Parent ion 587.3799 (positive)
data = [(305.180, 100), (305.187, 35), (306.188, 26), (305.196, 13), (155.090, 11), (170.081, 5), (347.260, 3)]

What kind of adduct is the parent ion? [2M+Na]+. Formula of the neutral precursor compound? C15H26N2O3. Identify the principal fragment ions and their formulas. 170.081 C8H12NO3+. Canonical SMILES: CC1CCCCC1OCCNC(=O)C1CCC(=O)NC1. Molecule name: N-{2-[(2-methylcyclohexyl)oxy]ethyl}-6-oxopiperidine-3-carboxamide. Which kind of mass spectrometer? Bruker timsTOF Pro 2. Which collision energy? 60 eV. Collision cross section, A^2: 243.7.
